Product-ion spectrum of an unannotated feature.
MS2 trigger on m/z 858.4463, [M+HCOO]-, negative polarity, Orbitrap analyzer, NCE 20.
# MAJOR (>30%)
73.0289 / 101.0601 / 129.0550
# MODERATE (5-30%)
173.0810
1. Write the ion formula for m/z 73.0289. C3H5O2-
2. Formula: C41H67NO15
3. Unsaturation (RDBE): 9
4. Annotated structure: CCC(=O)OC1CC(=O)OC(C)CC=CC=CC(O)C(C)CC(CC=O)C(OC2OC(C)C(OC3CC(C)(O)C(OC(=O)CC)C(C)O3)C(N(C)C)C2O)C1OC
5. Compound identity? Midecamycin
